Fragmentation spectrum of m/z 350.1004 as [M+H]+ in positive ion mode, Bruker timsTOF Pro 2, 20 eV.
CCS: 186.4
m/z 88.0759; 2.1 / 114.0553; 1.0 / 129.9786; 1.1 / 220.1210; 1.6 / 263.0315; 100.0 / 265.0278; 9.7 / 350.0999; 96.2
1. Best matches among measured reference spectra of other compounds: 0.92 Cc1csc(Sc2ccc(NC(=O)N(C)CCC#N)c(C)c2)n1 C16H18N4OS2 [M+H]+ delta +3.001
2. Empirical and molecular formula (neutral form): C16H19N3O2S2
3. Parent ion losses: C4H9NO (morpholine) to 263.0315
4. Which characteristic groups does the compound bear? urea; benzene ring; morpholine; thiazole
5. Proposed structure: Cc1csc(Sc2ccc(NC(=O)N3CCOCC3)c(C)c2)n1
